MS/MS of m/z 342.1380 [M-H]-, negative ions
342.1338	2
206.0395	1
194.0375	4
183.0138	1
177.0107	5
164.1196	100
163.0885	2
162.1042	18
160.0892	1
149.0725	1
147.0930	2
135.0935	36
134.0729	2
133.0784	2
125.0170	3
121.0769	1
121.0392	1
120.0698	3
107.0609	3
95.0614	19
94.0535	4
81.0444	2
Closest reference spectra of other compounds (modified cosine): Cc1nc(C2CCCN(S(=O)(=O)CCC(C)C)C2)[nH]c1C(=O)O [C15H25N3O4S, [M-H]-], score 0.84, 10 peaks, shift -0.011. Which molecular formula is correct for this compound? C19H22ClN3O. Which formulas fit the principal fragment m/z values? 194.0375 C10H9ClNO-; 177.0107 C10H6ClO-; 164.1196 C9H14N3-; 162.1042 C9H12N3-; 135.0935 C8H11N2-; 107.0609 C6H7N2-; 95.0614 C5H7N2-; 94.0535 C5H6N2-. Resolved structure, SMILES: Cc1cc(C2CCCN(C(=O)C3CC3c3cccc(Cl)c3)C2)n[nH]1. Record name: 1-[2-(3-chlorophenyl)cyclopropanecarbonyl]-3-(5-methyl-1H-pyrazol-3-yl)piperidine. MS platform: Bruker timsTOF Pro 2. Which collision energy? 40 eV. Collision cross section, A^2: 184.2.
